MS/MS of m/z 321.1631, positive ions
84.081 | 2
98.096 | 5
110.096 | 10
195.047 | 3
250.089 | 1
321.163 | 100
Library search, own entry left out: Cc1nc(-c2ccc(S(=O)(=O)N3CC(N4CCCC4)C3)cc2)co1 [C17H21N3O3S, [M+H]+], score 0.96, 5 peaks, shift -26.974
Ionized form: [M+H]+
Which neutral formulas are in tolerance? C17H24N2O2S (-0.1 ppm), C10H24N8S2 (-2.2 ppm), C14H22F2N2O4 (+3.3 ppm); 15 CHNOPSFCl formulas within 5 ppm
Based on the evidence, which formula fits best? C17H24N2O2S
Please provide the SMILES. O=S(=O)(c1ccc2c(c1)CCCC2)N1CC(N2CCCC2)C1
Instrument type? Orbitrap ID-X
Energy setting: NCE 20
